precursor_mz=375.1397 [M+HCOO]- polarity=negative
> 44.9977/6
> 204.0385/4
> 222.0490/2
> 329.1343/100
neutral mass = 330.1416
candidate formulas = C13H17F3N6O (-0.3 ppm), C15H23FN2O3S (+0.5 ppm), C11H22N8S2 (+1.9 ppm), C9H24FN6O2PS (+3.6 ppm); 28 CHNOPSFCl formulas within 5 ppm
formula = C13H17F3N6O
precursor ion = C14H18F3N6O3-
fragments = 329.1343 C13H16F3N6O-, 204.0385 C7H5F3N3O-
rdbe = 7
smiles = CCc1nn(C)cc1NC(=O)NCc1cc(C(F)(F)F)nn1C
instrument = Orbitrap ID-X
collision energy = 15% (normalized)
